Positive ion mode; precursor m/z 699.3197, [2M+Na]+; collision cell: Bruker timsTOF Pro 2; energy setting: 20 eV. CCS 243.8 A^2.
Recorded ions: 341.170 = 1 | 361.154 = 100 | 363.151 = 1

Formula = C17H23FN2O4
